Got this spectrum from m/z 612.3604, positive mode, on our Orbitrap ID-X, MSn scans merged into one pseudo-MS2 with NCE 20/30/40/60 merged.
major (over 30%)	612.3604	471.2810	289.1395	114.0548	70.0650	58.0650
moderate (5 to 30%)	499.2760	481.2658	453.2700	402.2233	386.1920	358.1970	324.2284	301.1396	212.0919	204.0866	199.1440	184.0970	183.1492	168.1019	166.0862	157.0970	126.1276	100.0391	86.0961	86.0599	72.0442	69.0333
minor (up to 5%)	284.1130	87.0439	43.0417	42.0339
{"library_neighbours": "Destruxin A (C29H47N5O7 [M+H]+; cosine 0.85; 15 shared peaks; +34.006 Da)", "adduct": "[M+H]+", "neutral_mass": "611.3530", "formula": "C29H49N5O9", "name": "Destruxin Ed1", "smiles": "CCC(C)C1NC(=O)C2CCCN2C(=O)C(CC(O)CO)OC(=O)CCNC(=O)C(C)N(C)C(=O)C(C(C)C)N(C)C1=O", "reported_from": "Metarhizium anisopliae"}
